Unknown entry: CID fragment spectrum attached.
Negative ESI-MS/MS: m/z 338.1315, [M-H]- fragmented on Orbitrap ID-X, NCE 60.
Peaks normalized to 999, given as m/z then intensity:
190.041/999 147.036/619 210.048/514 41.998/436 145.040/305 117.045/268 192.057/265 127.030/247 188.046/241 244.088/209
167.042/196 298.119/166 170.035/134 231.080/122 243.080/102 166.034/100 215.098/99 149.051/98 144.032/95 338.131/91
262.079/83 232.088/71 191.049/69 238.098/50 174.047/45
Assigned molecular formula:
C16H19F2N3O3
Any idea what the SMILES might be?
O=C(NC1(CCO)CCOCC1)c1cccc2[nH]c(C(F)F)nc12
